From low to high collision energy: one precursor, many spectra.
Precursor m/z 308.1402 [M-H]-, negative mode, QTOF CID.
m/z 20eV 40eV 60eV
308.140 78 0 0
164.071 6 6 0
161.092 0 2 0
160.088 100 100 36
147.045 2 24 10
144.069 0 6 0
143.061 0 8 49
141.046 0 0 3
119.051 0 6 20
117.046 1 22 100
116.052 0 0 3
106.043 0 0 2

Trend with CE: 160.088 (C9H10N3-) dominant early, 117.046 (C7H5N2-) dominant late.
FRAGMENTS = 160.088 C9H10N3-; 147.045 C9H7O2-; 143.061 C9H7N2-; 119.051 C8H7O-; 117.046 C7H5N2-
FORMULA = C18H19N3O2
SMILES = CC(NC(=O)CCc1ccccc1O)c1nc2ccccc2[nH]1
